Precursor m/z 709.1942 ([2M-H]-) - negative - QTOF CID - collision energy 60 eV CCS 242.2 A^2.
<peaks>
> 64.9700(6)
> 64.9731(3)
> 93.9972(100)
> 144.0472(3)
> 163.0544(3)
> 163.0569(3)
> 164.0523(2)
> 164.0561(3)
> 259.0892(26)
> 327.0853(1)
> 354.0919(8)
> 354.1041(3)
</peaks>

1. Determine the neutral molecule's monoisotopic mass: 355.1002
2. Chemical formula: C15H18FN3O4S
3. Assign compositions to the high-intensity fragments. 93.9972 CH4NO2S-; 64.9700 HO2S-
4. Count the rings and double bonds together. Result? 8
5. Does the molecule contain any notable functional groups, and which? amide; lactam; sulfonamide; benzene ring; pyrrolidine; aryl fluoride
6. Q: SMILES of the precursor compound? CNS(=O)(=O)C1CCN(C(=O)c2cc3c(cc2F)NC(=O)CC3)C1
